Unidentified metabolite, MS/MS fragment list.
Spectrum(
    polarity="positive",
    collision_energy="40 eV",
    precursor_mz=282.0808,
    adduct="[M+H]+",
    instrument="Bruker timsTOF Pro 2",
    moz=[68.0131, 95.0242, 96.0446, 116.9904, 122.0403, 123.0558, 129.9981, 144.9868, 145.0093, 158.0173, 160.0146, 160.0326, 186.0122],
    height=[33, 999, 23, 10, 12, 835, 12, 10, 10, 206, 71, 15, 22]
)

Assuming [M+H]+, what neutral mass results? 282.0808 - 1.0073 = 281.0735 Da.
Elemental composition C13H13ClFN3O (+1.4 ppm, RDBE 8), picked from 33 formulas within 10 ppm.
Main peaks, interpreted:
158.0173 C7H6ClFN+, loss of C6H8N2O
123.0558 C6H7N2O+, loss of C7H7ClFN
95.0242 C4H3N2O+, loss of C9H11ClFN
Spectrum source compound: CCn1cc(C(=O)N(C)c2ccc(F)c(Cl)c2)cn1, C13H13ClFN3O.
